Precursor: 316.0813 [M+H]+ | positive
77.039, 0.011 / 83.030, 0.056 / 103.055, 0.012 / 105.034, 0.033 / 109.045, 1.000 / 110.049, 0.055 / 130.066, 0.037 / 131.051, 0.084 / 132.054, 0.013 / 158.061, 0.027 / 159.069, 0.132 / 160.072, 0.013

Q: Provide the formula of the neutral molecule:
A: C17H14FNO2S
Q: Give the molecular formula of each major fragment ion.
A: 109.045 C7H6F+
Q: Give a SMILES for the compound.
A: O=S(Cc1cccc(F)c1)Cc1cc(-c2ccccc2)on1
Q: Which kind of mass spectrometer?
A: Bruker timsTOF Pro 2
Q: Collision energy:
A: 40 eV
Q: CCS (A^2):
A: 167.2
